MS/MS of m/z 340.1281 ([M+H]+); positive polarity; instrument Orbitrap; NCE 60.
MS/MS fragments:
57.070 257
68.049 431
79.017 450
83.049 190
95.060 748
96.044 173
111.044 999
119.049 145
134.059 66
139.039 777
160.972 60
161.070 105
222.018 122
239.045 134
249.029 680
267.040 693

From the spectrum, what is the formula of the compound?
C18H17N3O4
Best-matching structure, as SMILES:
COC(=O)c1ccc(Cn2nc(C3CC3)n(-c3ccccc3)c2=O)o1
